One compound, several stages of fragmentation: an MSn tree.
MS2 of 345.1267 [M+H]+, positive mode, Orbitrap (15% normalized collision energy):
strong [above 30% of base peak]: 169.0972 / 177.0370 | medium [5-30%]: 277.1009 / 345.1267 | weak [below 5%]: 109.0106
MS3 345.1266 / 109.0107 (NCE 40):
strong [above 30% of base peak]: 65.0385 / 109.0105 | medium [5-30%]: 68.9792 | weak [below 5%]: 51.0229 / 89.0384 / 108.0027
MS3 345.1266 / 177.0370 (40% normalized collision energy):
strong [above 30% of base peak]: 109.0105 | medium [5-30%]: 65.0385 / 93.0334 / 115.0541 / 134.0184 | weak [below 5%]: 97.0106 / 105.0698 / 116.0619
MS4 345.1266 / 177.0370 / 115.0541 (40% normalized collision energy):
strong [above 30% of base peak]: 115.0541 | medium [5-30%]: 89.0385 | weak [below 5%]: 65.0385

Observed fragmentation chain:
C18H21N2O3S+, minus C12H16N2O3 gives C6H5S+
C18H21N2O3S+, minus C8H12N2O2 gives C10H9OS+, minus CH2OS gives C9H7+
1. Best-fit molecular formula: C18H20N2O3S
2. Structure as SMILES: Cc1noc(C)c1CCC(=O)NCC(c1ccsc1)c1ccco1
